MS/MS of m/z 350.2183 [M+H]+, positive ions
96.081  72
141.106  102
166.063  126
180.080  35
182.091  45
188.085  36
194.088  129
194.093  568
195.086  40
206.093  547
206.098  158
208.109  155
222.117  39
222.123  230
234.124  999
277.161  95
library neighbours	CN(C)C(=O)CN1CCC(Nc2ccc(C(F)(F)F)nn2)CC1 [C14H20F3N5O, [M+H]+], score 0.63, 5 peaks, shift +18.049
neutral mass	349.2114
candidate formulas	C15H29F2N5S (-0.4 ppm), C17H27N5O3 (-1.0 ppm), C12H28ClN9O (+1.4 ppm), C16H31NO7 (+2.8 ppm), C17H27F4N3 (-8.8 ppm); 18 CHNOPSFCl formulas within 10 ppm
formula	C17H27N5O3
precursor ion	C17H28N5O3+
fragments	208.109 C10H14N3O2+, 206.093 C10H12N3O2+, 166.063 C7H8N3O2+
rdbe	7
smiles	CCOC(=O)c1cnc(N2CCCN(CC(=O)N(C)C)CC2)nc1C
name	ethyl 2-{4-[(dimethylcarbamoyl)methyl]-1,4-diazepan-1-yl}-4-methylpyrimidine-5-carboxylate
instrument	Bruker timsTOF Pro 2
collision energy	40 eV
ccs	184.6
